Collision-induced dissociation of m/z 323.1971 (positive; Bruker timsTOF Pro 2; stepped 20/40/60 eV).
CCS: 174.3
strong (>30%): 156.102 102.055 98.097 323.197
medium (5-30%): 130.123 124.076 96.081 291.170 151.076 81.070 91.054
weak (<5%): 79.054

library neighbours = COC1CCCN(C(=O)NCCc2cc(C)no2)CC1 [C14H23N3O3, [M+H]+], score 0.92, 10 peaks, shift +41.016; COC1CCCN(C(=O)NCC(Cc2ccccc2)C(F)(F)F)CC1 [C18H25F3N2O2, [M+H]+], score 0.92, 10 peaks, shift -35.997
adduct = [M+H]+
formula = C17H26N2O4
name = N-[2-(4-hydroxy-3-methoxyphenyl)ethyl]-4-methoxyazepane-1-carboxamide
smiles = COc1cc(CCNC(=O)N2CCCC(OC)CC2)ccc1O
